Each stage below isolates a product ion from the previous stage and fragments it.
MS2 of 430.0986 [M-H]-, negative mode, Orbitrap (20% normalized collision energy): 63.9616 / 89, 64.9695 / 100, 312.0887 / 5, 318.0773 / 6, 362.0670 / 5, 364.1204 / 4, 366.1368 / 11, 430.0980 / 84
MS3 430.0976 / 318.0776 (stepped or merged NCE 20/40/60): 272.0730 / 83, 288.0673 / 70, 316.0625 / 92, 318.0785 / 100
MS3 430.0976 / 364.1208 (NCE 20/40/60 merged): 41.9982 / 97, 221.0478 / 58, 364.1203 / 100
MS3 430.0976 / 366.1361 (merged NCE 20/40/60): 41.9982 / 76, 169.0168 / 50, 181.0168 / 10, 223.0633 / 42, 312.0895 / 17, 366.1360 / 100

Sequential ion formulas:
C21H21ClN3O3S-, minus H2O2S gives C21H19ClN3O-
C21H21ClN3O3S-, minus O2S gives C21H21ClN3O-
formula	C21H22ClN3O3S
smiles	O=C(NCCc1c[nH]c2ccccc12)c1ccc(Cl)c(N2CCCCS2(=O)=O)c1
